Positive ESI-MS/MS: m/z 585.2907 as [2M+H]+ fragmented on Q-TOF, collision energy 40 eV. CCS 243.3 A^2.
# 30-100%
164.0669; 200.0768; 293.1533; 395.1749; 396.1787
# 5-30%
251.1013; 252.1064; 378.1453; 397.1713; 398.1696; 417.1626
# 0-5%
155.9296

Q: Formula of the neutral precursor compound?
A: C15H20N2O4
Q: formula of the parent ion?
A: C30H41N4O8+
Q: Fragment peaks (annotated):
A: 251.1013 C12H15N2O4+
Q: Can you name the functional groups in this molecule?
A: carboxylic acid, amide, pyridine, piperidine
Q: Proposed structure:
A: CC(C)Oc1cncc(C(=O)N2CCC(C(=O)O)CC2)c1
Q: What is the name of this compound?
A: 1-[5-(propan-2-yloxy)pyridine-3-carbonyl]piperidine-4-carboxylic acid
